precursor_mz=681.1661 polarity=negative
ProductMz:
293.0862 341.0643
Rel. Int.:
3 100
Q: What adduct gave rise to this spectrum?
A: [M+HCOO]-
Q: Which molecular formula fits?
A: C29H32O16
Q: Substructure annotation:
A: alcohol, methoxy, glycoside, benzene ring
Q: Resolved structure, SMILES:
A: COc1c(OC2OC(COC3OCC(O)(CO)C3O)C(O)C(O)C2O)cc2occ(-c3ccc4c(c3)OCO4)c(=O)c2c1OC
Q: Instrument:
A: Orbitrap ID-X
Q: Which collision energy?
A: NCE 15%
